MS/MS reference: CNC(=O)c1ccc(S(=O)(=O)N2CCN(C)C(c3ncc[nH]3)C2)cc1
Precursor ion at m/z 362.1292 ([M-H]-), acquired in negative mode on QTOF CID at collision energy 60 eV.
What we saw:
80.0383=23% (C4H4N2-),
92.0513=35% (C6H6N-),
92.0538=30%,
93.0341=29%,
107.0496=76% (C7H7O-),
107.0534=19%,
117.0462=10% (C7H5N2-),
122.0728=64% (C6H8N3-),
122.0766=12%,
132.0465=14% (C8H6NO-),
134.0598=100% (C8H8NO-),
134.0642=48%,
140.9993=10%,
141.0040=11%,
149.0705=18%,
150.0557=55%
